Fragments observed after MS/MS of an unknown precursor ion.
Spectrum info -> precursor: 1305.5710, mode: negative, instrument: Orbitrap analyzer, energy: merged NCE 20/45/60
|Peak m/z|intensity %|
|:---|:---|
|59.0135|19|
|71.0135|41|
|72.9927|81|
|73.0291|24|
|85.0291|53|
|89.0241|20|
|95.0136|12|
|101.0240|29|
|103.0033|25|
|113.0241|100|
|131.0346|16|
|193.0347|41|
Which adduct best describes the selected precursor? [M-H]-. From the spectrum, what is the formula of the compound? C61H94O30. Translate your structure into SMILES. CC(=O)OC1C(C)OC(OC(=O)C23CCC(C)(C)CC2C2=CCC4C5(C)CC(O)C(OC6OC(C(=O)O)C(O)C(O)C6O)C(C)(C(=O)O)C5CCC4(C)C2(C)CC3)C(OC2OC(C)C(O)C(OC3OC(CO)C(O)C(O)C3O)C2O)C1OC1OCC(O)(CO)C1O. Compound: Herniariasaponin 7.
